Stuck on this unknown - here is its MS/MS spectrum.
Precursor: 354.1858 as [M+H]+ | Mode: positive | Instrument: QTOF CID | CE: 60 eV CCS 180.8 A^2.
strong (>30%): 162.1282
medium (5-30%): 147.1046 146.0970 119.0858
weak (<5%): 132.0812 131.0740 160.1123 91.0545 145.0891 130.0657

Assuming [M+H]+, subtracting the adduct gives 354.1858 - 1.0073 = 353.1785 Da for the neutral.
Entry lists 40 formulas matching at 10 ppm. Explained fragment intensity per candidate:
C25H23NO +1.6 ppm, 100%
C17H27N3O3S +3.4 ppm, 100%
C20H23F4N +5.3 ppm, 100%
C18H20FN7 +6.0 ppm, 100%
C17H27N3O3S or C25H23NO? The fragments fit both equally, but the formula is C17H27N3O3S (+3.4 ppm, RDBE 6).
Breaking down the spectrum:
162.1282 C11H16N+, loss of C6H12N2O3S
147.1046 C10H13N+, loss of C7H15N2O3S
146.0970 C10H12N+, loss of C7H16N2O3S
132.0812 C9H10N+, loss of C8H18N2O3S
131.0740 C9H9N+, loss of C8H19N2O3S
119.0858 C9H11+, loss of C8H17N3O3S
Fragment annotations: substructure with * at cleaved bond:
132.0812 *N(*)c1c(C)cc(C)cc1C
131.0740 *N(*)c1c(C)cc(C)cc1C
119.0858 *c1c(C)cc(C)cc1C
The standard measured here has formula C17H27N3O3S and structure Cc1cc(C)c(N2CCN(S(=O)(=O)N3CCOCC3)CC2)c(C)c1.
